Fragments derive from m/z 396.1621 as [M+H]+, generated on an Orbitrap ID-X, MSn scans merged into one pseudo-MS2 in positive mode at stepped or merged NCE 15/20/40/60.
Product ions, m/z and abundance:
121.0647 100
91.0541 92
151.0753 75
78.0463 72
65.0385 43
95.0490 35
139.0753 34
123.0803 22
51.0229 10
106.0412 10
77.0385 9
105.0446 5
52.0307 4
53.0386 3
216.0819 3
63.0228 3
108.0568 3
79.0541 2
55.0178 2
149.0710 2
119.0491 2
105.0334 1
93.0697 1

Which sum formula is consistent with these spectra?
C23H22FNO4
Which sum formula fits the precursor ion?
C23H23FNO4+
What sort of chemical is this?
Benzenoids > Benzene and substituted derivatives > Diphenylethers
Give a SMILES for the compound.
c1cccc(Oc2ccc(F)cc2N(Cc2cc(OC)ccc2OC)C(C)=O)c1
